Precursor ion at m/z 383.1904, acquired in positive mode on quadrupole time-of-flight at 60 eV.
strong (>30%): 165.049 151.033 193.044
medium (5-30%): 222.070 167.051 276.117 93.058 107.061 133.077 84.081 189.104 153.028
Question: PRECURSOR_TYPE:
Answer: [M+H]+
Question: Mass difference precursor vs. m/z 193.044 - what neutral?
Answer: C12H18N2
Question: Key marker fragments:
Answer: 84.081 = tetrahydropyridinium (piperidine type)
Question: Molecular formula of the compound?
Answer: C21H26N4OS
Question: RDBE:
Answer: 11
Question: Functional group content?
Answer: amide, aniline nitrogen, benzene ring, piperidine, imidazole, thiazole
Question: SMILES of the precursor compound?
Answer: Cc1cn2c(CCC(=O)N3CCC(N(C)c4ccccc4)CC3)csc2n1
